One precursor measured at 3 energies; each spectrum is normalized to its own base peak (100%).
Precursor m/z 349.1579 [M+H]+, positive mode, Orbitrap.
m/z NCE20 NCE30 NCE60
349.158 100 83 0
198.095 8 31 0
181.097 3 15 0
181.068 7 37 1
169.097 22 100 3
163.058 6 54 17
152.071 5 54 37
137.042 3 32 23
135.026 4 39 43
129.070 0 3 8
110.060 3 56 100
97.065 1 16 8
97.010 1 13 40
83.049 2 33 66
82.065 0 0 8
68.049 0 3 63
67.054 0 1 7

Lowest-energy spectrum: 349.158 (C18H25N2O3S+) on top. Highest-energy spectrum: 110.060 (C6H8NO+) on top.
Fragments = 198.095 C10H16NOS+, 181.097 C9H13N2O2+, 181.068 C10H13OS+, 169.097 C8H13N2O2+, 163.058 C10H11S+, 152.071 C8H10NO2+, 137.042 C8H9S+, 135.026 C8H7S+
Formula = C18H24N2O3S
Smiles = C(NC(=O)CCc1c(C)noc1C)C1(c2ccsc2)CCOCC1
